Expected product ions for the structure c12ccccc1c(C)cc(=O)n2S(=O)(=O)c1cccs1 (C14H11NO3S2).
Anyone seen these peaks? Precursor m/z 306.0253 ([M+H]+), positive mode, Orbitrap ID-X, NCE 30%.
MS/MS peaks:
Abundant (30-100%): m/z 146.9566
Less abundant (5-30%): m/z 98.9898; 159.0676; 306.0248
